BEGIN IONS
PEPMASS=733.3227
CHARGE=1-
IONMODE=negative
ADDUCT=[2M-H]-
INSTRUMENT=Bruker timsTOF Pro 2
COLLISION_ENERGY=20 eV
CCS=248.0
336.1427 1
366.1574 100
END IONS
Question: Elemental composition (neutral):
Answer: C19H21N5O3
Question: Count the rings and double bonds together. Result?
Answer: 12
